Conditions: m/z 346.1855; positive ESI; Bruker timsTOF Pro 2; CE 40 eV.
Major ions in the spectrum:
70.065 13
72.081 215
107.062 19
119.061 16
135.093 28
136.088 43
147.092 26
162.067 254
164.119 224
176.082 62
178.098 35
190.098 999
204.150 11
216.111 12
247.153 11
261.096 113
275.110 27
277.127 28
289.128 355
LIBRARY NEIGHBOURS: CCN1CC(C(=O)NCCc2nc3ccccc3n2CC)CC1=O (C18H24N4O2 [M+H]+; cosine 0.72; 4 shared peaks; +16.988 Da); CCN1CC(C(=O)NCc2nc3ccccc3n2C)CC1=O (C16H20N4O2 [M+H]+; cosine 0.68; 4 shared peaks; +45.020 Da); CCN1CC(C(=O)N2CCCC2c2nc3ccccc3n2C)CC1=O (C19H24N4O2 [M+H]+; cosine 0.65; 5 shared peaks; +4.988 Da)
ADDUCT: [M+H]+
FORMULA: C15H22F3N5O
FRAGMENTS: 289.128 C12H16F3N4O+; 190.098 C10H12N3O+; 162.067 C8H8N3O+
SMILES: CN1CCCN(c2ccc(CNC(=O)NCC(F)(F)F)cn2)CC1
